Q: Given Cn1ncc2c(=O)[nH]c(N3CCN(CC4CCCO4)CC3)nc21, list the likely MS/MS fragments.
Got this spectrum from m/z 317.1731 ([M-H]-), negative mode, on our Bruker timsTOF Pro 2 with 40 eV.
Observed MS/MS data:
strong (>30%): 190.0741 317.1733
medium (5-30%): 176.0570 178.0725 188.0598 204.0873
weak (<5%): 148.0542 175.0633 177.0653 216.0888 218.1030 291.1563
